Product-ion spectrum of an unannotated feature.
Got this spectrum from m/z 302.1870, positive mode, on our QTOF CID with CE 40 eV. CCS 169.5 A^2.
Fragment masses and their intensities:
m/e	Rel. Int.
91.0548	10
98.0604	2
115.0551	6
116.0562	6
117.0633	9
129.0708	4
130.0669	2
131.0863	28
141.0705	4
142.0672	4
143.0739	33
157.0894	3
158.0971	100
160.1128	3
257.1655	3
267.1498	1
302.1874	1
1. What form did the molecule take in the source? [M+H]+
2. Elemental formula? C17H23N3O2
3. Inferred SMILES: CC(C)(C#N)c1ccccc1CN1CCCC(O)(C(N)=O)C1
